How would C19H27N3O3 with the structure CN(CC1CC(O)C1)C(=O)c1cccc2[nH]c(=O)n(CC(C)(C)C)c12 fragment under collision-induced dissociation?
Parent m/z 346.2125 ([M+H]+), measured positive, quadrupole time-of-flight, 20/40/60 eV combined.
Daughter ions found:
98.097, 13 [C6H12N+]
105.045, 28 [C6H5N2+]
133.040, 21 [C7H5N2O+]
161.035, 100 [C8H5N2O2+]
163.050, 40 [C8H7N2O2+]
231.113, 78 [C13H15N2O2+]
276.134, 27 [C14H18N3O3+]
346.213, 28 [C19H28N3O3+]
CCS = 183.1
